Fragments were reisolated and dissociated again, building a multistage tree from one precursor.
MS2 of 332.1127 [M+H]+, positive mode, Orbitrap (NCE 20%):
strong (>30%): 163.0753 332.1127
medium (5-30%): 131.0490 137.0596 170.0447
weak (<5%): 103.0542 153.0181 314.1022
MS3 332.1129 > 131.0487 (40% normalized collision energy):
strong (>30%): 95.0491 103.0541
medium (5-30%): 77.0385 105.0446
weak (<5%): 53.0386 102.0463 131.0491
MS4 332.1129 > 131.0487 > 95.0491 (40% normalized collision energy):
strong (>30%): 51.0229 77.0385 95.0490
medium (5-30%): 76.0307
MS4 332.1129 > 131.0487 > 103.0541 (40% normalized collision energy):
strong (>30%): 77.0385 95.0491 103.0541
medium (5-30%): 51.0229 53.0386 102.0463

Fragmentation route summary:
C17H18NO6+ -(C8H11NO5)-> C9H7O+ -(C3)-> C6H7O+
C17H18NO6+ -(C8H11NO5)-> C9H7O+ -(CO)-> C8H7+
Formula: C17H17NO6
Smiles: COc1cccc2c1OCC(NC(=O)c1cc(C)c(C(=O)O)o1)C2
